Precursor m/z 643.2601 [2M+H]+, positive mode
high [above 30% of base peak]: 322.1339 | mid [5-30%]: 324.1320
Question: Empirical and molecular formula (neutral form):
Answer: C14H19N5O2S
Question: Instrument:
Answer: Bruker timsTOF Pro 2
Question: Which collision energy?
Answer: 20 eV
Question: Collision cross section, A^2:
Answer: 239.6
